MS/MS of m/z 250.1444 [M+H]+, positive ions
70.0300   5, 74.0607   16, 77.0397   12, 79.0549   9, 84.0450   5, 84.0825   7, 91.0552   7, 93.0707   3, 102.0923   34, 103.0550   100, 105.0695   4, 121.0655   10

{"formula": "C14H19NO3", "diagnostic_ions": "91.0552 = benzyl/tropylium; 77.0397 = phenyl", "smiles": "C(O)(Cc1ccccc1)C(=O)N1CCCOCC1", "instrument": "Bruker timsTOF Pro 2", "collision_energy": "40 eV", "ccs": "155.9"}
